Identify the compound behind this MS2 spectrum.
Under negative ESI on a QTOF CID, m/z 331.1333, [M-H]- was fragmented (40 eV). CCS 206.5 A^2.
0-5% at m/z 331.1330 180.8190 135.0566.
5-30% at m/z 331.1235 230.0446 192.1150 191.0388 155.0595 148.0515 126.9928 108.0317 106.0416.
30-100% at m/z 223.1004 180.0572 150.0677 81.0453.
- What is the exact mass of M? 332.1404
- formula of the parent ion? C17H20ClN4O-
- Fragment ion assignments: 223.1004 C12H16ClN2-, 150.0677 C7H8N3O-, 148.0515 C7H6N3O-, 106.0416 C5H4N3-, 81.0453 C4H5N2-
- State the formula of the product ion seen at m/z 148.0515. C7H6N3O-
- Loss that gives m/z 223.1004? C5H4N2O
- State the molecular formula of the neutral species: C17H21ClN4O
- What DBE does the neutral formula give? 9
- Groups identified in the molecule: amide, aniline nitrogen, benzene ring, piperazine, imidazole, aryl chloride
- Enter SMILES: Cc1nc(C(=O)N2CCN(c3ccc(Cl)cc3)CC2(C)C)c[nH]1
